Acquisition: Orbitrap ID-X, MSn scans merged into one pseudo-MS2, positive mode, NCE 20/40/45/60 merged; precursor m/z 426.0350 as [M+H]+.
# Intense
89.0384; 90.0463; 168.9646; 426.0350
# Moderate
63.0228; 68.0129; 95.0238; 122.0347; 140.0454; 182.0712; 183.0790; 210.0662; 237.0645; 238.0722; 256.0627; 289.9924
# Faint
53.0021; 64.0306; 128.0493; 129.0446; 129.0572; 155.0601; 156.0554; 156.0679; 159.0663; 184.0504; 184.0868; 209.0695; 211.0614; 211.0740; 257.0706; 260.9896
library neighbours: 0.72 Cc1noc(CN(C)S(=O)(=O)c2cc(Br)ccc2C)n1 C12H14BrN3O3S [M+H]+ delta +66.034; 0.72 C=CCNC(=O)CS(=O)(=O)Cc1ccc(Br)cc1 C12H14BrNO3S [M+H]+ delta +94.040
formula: C19H13BrFN5O
precursor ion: C19H14BrFN5O+
fragments: 256.0627 C12H7FN5O+; 238.0722 C12H8N5O+; 237.0645 C12H7N5O+; 183.0790 C11H9N3+; 182.0712 C11H8N3+; 168.9646 C7H6Br+; 89.0384 C7H5+
smiles: Fc1ccccc1-c1noc(-c2cncnc2NCc2ccccc2Br)n1
